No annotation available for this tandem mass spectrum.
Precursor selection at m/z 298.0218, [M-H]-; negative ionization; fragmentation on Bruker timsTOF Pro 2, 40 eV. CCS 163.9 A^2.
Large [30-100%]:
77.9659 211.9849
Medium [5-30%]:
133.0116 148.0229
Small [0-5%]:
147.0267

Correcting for [M-H]-, the parent compound comes out at 298.0218 + 1.0073 = 299.0291 Da.
Candidate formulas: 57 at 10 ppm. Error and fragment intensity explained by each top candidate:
C11H13Cl2F2NO2 -0.2 ppm, 100%
C10H7F2N5O2S +0.8 ppm, 100%
C12H13NO4S2 +1.6 ppm, 100%
Tied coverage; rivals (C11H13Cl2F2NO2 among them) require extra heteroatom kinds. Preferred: C12H13NO4S2, +1.6 ppm, RDBE 7.
Peak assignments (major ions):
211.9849 C8H6NO2S2-, loss of C4H6O2
133.0116 C8H5S-, loss of C4H7NO4S
77.9659 NO2S-, loss of C12H12O2S
Our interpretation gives (3R)-3-(1-benzothiophene-2-sulfonamido)butanoic acid (C12H13NO4S2): CC(CC(=O)O)NS(=O)(=O)c1cc2ccccc2s1
